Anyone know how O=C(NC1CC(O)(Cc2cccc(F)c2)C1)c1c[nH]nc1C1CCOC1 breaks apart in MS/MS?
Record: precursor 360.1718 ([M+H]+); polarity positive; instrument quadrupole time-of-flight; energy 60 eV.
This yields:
80.050/7;
81.046/14;
92.050/69;
109.043/38;
109.077/14;
119.061/90;
133.046/13;
135.057/10;
137.072/17;
146.054/100;
161.076/7
CCS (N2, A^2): 189.5
